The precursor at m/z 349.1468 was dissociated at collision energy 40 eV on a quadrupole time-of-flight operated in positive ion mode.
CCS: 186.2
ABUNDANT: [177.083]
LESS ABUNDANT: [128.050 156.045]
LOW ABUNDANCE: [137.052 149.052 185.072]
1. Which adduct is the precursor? [M+H]+
2. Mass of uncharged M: 348.1386
3. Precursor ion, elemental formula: C20H18FN4O+
4. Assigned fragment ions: 185.072 C11H9N2O+, 177.083 C10H10FN2+, 156.045 C10H6NO+, 128.050 C9H6N+
5. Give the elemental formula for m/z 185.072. C11H9N2O+
6. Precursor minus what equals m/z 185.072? C9H9FN2
7. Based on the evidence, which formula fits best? C20H17FN4O
8. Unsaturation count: 14
9. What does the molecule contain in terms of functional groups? amide; benzene ring; pyridine; imidazole; aryl fluoride
10. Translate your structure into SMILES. Cn1c(CCNC(=O)c2ccc3ncccc3c2)nc2c(F)cccc21
